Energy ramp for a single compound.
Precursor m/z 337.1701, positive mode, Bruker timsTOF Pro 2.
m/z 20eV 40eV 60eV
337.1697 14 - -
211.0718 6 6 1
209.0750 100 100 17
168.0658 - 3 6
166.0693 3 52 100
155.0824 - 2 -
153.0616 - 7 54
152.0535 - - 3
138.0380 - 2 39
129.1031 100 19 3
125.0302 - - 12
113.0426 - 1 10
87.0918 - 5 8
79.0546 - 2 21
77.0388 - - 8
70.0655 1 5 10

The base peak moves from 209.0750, C10H13N2OS+, at the lowest energy to 166.0693, C9H12NS+, at the highest.
State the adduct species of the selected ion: [M+H]+. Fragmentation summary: 209.0750 C10H13N2OS+, 166.0693 C9H12NS+, 153.0616 C8H11NS+, 138.0380 C7H8NS+, 129.1031 C6H13N2O+, 125.0302 C6H7NS+, 70.0655 C4H8N+. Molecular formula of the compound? C16H24N4O2S. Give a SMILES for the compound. CC(=O)NC1CCN(C(=O)NCCc2nc3c(s2)CCCC3)C1.
